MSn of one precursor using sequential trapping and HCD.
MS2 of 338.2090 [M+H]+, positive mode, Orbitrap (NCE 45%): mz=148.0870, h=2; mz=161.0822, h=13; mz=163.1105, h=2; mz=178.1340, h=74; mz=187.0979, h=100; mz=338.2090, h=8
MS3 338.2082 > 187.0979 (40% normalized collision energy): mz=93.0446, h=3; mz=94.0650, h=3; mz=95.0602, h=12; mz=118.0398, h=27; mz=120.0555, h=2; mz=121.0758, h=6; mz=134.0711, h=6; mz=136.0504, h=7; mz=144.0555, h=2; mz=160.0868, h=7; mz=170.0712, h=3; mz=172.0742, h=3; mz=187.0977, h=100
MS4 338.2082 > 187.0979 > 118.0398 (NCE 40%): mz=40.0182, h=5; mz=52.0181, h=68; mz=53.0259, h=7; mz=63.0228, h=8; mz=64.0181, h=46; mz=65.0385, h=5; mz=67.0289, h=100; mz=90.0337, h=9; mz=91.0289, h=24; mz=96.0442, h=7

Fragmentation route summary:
C18H24N7+ -(C8H13N3)-> C10H11N4+ -(C4H7N)-> C6H4N3+
{"formula": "C18H23N7", "smiles": "CCc1c(C)nc(C)nc1N1CCN(c2ccn3nccc3n2)CC1"}
